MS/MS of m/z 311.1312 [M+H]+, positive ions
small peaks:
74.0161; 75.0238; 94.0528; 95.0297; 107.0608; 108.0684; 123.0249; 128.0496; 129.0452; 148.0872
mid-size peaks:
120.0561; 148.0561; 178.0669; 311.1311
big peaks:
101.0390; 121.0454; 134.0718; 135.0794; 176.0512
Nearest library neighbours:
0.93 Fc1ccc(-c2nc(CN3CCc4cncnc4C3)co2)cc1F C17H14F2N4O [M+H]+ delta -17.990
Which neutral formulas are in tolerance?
C17H15FN4O (+3.0 ppm), C15H25Cl2FO (-8.8 ppm), C12H18N6O2S (+8.8 ppm); 38 CHNOPSFCl formulas within 10 ppm
What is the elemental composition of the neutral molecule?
C17H15FN4O
Write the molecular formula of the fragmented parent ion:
C17H16FN4O+
Peak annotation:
178.0669 C10H9FNO+, 176.0512 C10H7FNO+, 148.0561 C9H7FN+, 134.0718 C7H8N3+, 129.0452 C8H5N2+, 120.0561 C6H6N3+, 107.0608 C6H7N2+, 95.0297 C6H4F+
Groups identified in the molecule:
tertiary amine, benzene ring, pyrimidine, aryl fluoride
Candidate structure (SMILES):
Fc1cccc(-c2nc(CN3CCc4cncnc4C3)co2)c1
Instrument:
Bruker timsTOF Pro 2
CE:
20/40/60 eV combined
CCS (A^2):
175.4
